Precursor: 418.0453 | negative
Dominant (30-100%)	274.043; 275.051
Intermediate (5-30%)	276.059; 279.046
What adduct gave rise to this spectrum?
[M+Cl]-
Elemental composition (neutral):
C19H17N3O2S2
How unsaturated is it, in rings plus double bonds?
13
Structural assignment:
CC(C)S(=O)(=O)c1ccc2nccc(Nc3ccc4scnc4c3)c2c1
Instrument:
Orbitrap ID-X
Which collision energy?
NCE 60
